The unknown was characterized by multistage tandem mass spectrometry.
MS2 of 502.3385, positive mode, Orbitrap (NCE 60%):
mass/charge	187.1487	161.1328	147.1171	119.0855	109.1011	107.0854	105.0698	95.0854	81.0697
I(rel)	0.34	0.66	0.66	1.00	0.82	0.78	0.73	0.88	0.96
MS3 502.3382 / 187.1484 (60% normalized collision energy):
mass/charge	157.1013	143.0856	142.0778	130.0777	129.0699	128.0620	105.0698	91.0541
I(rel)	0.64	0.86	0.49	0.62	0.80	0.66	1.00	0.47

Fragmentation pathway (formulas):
C26H48NO8+, minus C12H29NO8 gives C14H19+
- Anyone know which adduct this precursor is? [M+NH4]+
- Suggest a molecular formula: C26H44O8
- Report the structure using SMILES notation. C=C1C(OC2OC(CO)C(O)C(O)C2O)CC2C(C)(C)C(O)CCC2(C)C1CCC(C)=CCO
- Documented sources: Acanthospermum hispidum
